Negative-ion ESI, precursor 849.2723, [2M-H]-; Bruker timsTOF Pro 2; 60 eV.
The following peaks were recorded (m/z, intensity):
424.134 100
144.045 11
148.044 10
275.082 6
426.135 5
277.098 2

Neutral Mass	425.1409
Formula	C22H23N3O4S
Fragments	424.134 C22H22N3O4S-, 148.044 C5H10NO2S-, 144.045 C9H6NO-
Rdbe	13
Smiles	c1cccc2c(C(=O)NCc3ccccc3S(=O)(=O)N3CCCCC3)cc(O)nc12
